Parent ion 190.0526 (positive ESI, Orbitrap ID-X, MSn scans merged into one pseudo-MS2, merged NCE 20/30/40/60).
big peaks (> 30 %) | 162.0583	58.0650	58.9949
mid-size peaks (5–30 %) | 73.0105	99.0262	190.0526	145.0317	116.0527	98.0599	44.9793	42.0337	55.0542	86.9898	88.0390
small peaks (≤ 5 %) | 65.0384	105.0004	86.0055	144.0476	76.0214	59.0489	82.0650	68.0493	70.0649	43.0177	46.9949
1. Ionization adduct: [M+H]+
2. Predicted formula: C7H11NO3S
3. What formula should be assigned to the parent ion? C7H12NO3S+
4. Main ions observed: 162.0583 C6H12NO2S+, 99.0262 C5H7S+, 73.0105 C3H5S+, 58.9949 C2H3S+, 58.0650 C3H8N+
5. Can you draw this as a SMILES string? CC1(C)SCC(C(=O)O)NC1=O
